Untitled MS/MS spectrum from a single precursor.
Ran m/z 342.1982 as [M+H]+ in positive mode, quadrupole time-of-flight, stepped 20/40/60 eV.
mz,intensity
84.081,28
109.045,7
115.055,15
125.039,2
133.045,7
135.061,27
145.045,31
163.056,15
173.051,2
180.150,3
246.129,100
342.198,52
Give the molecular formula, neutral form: C20H24FN3O
Substructures: amide, benzene ring, pyrrolidine, pyrazole, aryl fluoride
Structural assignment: Cc1cc(C)n(CC2CCCN2C(=O)C2CC2c2ccc(F)cc2)n1
State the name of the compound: 1-({1-[2-(4-fluorophenyl)cyclopropanecarbonyl]pyrrolidin-2-yl}methyl)-3,5-dimethyl-1H-pyrazole
